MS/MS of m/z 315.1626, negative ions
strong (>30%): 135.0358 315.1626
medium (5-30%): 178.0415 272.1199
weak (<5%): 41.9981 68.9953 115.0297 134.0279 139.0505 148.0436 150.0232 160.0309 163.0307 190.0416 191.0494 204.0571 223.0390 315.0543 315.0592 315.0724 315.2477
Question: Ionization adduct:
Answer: [M-H]-
Question: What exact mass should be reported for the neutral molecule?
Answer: 316.1699
Question: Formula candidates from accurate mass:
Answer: C17H21FN4O (-0.2 ppm), C19H25ClN2 (-2.4 ppm), C14H22F2N4O2 (-3.8 ppm), C12H21F5N4 (+3.9 ppm), C16H25FO5 (+4.0 ppm); 13 CHNOPSFCl formulas within 5 ppm
Question: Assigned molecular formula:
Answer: C17H21FN4O
Question: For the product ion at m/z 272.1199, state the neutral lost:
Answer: C2H5N
Question: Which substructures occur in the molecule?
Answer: amide; tertiary amine; benzene ring; piperidine; pyrrolidine; imidazole; aryl fluoride
Question: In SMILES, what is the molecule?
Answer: C1CC2(CCCN2C(=O)c2cc(F)cc3[nH]cnc23)CCN1C
Question: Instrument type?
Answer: Orbitrap ID-X
Question: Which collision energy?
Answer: merged NCE 20/45/60
